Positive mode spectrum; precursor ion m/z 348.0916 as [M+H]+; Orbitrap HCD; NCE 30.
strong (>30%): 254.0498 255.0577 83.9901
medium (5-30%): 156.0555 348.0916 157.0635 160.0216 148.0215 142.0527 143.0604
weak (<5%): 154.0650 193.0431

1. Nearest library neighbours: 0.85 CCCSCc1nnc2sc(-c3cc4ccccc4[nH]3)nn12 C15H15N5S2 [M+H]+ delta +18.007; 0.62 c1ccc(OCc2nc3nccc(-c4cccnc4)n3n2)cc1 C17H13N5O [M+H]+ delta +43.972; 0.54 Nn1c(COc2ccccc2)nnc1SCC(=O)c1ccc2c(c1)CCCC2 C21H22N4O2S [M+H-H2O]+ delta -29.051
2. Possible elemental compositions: C18H13N5OS (+0.7 ppm), C13H16F2N3O4P (-0.9 ppm), C14H18FNO6S (+1.3 ppm), C9H19ClFN5O4S (+3.7 ppm), C10H17F3N3O5P (-4.2 ppm); 39 CHNOPSFCl formulas within 5 ppm
3. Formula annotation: C18H13N5OS
4. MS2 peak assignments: 254.0498 C12H8N5S+
5. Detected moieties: benzene ring; indole
6. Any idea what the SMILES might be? c1ccc(OCc2nnc3sc(-c4cc5ccccc5[nH]4)nn23)cc1
